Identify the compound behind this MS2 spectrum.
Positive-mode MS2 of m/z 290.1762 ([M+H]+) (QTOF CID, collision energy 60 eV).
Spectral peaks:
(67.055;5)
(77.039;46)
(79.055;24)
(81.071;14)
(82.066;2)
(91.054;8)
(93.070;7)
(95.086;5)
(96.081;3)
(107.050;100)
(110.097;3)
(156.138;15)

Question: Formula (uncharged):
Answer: C17H23NO3
Question: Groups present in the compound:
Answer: amide, phenol, benzene ring, piperidine
Question: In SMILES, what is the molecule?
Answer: O=C(Cc1cccc(O)c1)N1CCC2(CCOCC2)CC1
